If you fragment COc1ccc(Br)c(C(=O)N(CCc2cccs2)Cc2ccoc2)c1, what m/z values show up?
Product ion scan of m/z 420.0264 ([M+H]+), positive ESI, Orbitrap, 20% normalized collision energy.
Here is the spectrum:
major, over 30%: m/z 81.0331 [C5H5O+], 212.9546 [C8H6BrO2+]
moderate, 5 to 30%: m/z 111.0259 [C6H7S+], 190.0685 [C11H12NS+], 191.0524 [C11H11OS+], 229.9812 [C8H9BrNO2+], 241.9811 [C9H9BrNO2+], 310.0079 [C13H13BrNO3+], 352.0002 [C15H15BrNO2S+], 420.0269 [C19H19BrNO3S+]
minor, up to 5%: m/z 80.0492 [C5H6N+], 322.0081 [C14H13BrNO3+]
